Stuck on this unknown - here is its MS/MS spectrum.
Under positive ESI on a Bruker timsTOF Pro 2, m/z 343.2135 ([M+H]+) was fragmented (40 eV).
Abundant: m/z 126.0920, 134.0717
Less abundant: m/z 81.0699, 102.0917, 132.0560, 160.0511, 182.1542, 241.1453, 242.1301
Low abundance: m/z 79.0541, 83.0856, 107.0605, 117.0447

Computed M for [M+H]+: 343.2135 - 1.0073 = 342.2062
Neutral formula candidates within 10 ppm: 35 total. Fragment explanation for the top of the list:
C12H26N10S -0.1 ppm, 100%
C19H26N4O2 +1.9 ppm, 100%
C15H22N10 +9.7 ppm, 100%
The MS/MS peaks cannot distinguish C19H26N4O2 from C15H22N10. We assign C19H26N4O2 (+1.9 ppm error, RDBE 9).
Peak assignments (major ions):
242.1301 C14H16N3O+, loss of C5H11NO
241.1453 C14H17N4+, loss of C5H10O2
182.1542 C11H20NO+, loss of C8H7N3O
160.0511 C8H6N3O+, loss of C11H21NO
134.0717 C7H8N3+, loss of C12H19NO2
132.0560 C7H6N3+, loss of C12H21NO2
126.0920 C7H12NO+, loss of C12H15N3O
102.0917 C5H12NO+, loss of C14H15N3O
81.0699 C6H9+, loss of C13H18N4O2
Portions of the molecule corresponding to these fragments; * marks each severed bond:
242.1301 *C1CCC(C(=O)Nc2ccc3c[nH]nc3c2)CC1
182.1542 *C1CCC(NC(=O)C(C)(C)C)CC1
160.0511 *C(=O)Nc1ccc2c[nH]nc2c1
134.0717 *Nc1ccc2c[nH]nc2c1
The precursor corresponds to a C19H26N4O2 species with structure CC(C)(C)C(=O)NC1CCC(C(=O)Nc2ccc3c[nH]nc3c2)CC1.
Note: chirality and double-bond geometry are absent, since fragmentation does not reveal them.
